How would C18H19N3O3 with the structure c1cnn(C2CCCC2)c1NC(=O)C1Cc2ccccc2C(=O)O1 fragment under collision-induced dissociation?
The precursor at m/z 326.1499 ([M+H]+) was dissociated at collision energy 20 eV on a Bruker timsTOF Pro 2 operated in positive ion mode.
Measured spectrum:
mass = 147.0450 | y = 3 / mass = 212.0826 | y = 5 / mass = 240.0773 | y = 100 / mass = 258.0876 | y = 97 / mass = 326.1506 | y = 38
CCS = 176.4
